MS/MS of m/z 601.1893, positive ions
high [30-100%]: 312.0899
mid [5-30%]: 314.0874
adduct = [2M+Na]+
formula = C13H15N5OS
instrument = Bruker timsTOF Pro 2
collision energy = 20 eV
ccs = 244.0
